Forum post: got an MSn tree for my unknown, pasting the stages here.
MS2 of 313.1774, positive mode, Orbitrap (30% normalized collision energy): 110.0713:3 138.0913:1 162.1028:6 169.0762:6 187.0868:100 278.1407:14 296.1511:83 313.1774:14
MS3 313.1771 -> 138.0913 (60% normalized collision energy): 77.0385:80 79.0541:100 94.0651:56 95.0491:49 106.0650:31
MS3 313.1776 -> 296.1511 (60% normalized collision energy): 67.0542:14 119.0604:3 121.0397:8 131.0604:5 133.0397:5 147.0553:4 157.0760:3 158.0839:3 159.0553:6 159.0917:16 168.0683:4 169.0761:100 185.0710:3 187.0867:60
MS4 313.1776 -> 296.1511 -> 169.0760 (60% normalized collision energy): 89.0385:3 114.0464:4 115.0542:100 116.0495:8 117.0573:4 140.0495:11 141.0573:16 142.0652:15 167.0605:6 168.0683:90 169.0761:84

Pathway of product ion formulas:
C16H21N6O+ -(H3N)-> C16H18N5O+ -(C5H9N3O)-> C11H9N2+
1. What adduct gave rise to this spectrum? [M+H]+
2. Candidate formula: C16H20N6O
3. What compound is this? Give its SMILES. NC(=O)c1cnccc1N1CCC(c2nnc3n2CCC3)CC1
